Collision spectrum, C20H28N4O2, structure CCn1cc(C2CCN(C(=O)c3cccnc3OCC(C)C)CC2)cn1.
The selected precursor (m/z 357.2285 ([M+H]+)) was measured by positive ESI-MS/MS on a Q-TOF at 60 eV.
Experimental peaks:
{"peakList": [
  {"mz": 66.0343, "intensity": 0.03, "assignment": "C4H4N+"},
  {"mz": 84.0812, "intensity": 0.15, "assignment": "C5H10N+"},
  {"mz": 94.0293, "intensity": 0.59, "assignment": "C5H4NO+"},
  {"mz": 97.0765, "intensity": 0.05, "assignment": "C5H9N2+"},
  {"mz": 122.0240, "intensity": 1.00, "assignment": "C6H4NO2+"},
  {"mz": 180.1503, "intensity": 0.08, "assignment": "C10H18N3+"}
]}
CCS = 194.0
